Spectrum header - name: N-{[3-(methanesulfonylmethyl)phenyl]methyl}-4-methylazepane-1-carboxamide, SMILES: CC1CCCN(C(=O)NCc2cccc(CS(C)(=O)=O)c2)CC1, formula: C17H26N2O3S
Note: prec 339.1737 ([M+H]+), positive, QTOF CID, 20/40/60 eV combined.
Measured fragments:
339.1748   999 / 114.1286   535 / 112.1129   263 / 140.1082   210 / 104.0631   103 / 259.1814   58 / 183.0484   52 / 84.0822   42 / 260.1884   30 / 97.1022   29 / 83.0866   27 / 103.0552   23
CCS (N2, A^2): 172.2
